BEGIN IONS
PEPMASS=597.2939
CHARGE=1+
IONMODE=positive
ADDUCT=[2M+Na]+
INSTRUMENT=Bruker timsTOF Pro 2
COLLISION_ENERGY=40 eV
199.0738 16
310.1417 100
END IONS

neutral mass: 287.1521
formula: C17H21NO3
fragments: 310.1417 C17H21NNaO3+, 199.0738 C11H12NaO2+
smiles: C1(CC(=O)N2CCCCC2C(=O)O)CCc2ccccc21
